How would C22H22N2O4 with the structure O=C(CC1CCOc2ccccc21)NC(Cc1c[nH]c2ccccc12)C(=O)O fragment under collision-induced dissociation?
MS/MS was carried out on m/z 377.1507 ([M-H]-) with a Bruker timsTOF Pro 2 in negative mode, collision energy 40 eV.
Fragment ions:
74.024  13 "C2H4NO2-"
93.034  2 "C6H5O-"
116.051  48 "C8H6N-"
142.066  13 "C10H8N-"
145.066  8 "C10H9O-"
147.082  69 "C10H11O-"
159.092  27 "C10H11N2-"
173.060  17 "C11H9O2-"
203.082  100 "C11H11N2O2-"
204.102  4 "C12H14NO2-"
230.082  4 "C13H12NO3-"
248.092  4 "C13H14NO4-"
